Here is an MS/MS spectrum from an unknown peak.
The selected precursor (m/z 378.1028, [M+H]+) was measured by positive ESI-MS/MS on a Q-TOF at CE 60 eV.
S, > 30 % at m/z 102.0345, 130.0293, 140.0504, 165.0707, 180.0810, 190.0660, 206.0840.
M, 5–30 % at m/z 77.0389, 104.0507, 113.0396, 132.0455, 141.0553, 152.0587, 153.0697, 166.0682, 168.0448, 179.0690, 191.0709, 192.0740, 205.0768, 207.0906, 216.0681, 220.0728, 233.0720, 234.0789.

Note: [M+H]+ assumed; M = 378.1028 - 1.0073 = 377.0955 Da.
129 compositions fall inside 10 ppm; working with C19H15N5O2S (+2.3 ppm; RDBE 15).
Explained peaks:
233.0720 C15H9N2O+, loss of C4H7N3OS
216.0681 C15H8N2+, loss of C4H8N3O2S
206.0840 C14H10N2+, loss of C5H6N3O2S
205.0768 C14H9N2+, loss of C5H7N3O2S
77.0389 C6H5+, loss of C13H11N5O2S; phenyl
Candidate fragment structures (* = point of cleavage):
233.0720 *c1cc(C2CC2)nc2onc(-c3ccccc3)c12
77.0389 *c1ccccc1
Pretty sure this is Cc1nnc(NC(=O)c2cc(C3CC3)nc3onc(-c4ccccc4)c23)s1 - formula checks out as C19H15N5O2S.
